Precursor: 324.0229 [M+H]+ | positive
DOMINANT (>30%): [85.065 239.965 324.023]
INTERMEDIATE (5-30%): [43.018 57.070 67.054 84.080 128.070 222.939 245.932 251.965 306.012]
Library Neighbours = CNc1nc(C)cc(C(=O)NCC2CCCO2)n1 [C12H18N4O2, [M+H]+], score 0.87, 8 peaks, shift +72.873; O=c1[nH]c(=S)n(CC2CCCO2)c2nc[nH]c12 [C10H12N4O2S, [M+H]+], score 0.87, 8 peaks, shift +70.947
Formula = C14H14BrNO3
Smiles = C(NC(=O)c1cc2cc(Br)ccc2o1)C1CCCO1
Instrument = Orbitrap ID-X
Collision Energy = 20% (normalized)
